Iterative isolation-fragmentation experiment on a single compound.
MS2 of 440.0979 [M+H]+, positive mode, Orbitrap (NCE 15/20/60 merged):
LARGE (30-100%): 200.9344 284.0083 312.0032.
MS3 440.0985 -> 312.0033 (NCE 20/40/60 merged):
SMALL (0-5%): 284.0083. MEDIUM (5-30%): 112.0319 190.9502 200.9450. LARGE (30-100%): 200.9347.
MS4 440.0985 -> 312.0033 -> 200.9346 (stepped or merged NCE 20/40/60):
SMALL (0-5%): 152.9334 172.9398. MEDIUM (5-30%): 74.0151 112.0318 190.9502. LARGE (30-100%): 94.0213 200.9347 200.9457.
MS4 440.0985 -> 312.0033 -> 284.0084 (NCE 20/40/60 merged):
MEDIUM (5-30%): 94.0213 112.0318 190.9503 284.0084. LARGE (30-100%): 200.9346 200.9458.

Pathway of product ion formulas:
C19H24BrFN3O3+ -(C6H12N2O)-> C13H12BrFNO2+ -(C6H9NO)-> C7H3BrFO+
C19H24BrFN3O3+ -(C6H12N2O)-> C13H12BrFNO2+ -(CO)-> C12H12BrFNO+
Formula	C19H23BrFN3O3
Smiles	CC1CCNC(=O)C1NC(=O)C1CCCCN1C(=O)c1ccc(Br)c(F)c1
